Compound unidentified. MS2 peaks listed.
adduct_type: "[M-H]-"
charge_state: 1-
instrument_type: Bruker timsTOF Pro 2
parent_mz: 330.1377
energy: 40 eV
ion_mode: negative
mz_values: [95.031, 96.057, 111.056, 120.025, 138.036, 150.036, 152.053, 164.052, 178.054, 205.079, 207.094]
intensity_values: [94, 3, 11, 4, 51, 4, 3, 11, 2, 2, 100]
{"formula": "C16H18FN5O2", "smiles": "c1cc(C(=O)N2CCN(C(=O)Nc3ccnn3C)CC2)ccc1F"}
